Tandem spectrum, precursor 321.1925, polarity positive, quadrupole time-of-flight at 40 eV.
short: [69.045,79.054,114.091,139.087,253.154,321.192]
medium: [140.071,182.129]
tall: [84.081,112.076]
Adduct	[M+H]+
Formula	C16H24N4O3
Smiles	O=C(CN1CCCCC1=O)NC1CC(Cn2ccnc2)CC1O
